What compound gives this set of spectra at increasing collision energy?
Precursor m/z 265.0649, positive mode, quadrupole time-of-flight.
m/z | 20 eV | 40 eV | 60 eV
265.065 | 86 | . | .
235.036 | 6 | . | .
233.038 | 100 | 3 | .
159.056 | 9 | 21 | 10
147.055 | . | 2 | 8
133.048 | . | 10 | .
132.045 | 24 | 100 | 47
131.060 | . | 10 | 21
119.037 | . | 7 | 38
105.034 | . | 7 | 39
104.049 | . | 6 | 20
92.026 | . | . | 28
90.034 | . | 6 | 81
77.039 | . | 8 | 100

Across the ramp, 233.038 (C11H9N2O2S+) is the base peak at the low end and 77.039 (C6H5+) at the high end.
The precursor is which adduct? [M+H]+. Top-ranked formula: C12H12N2O3S. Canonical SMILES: COC(=O)CSc1nc2ccccc2c(=O)n1C.
